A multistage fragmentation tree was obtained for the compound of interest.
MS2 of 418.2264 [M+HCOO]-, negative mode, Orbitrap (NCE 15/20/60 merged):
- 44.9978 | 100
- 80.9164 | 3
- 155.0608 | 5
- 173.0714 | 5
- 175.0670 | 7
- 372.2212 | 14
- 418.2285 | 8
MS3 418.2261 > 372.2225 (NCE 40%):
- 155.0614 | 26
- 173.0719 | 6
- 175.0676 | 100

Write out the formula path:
C21H29FN5O3- -(CH2O2)-> C20H27FN5O-
{"formula": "C20H28FN5O", "smiles": "CCCN1CCC(CNC(=O)NCc2ccc(-n3ccnc3C)c(F)c2)C1"}
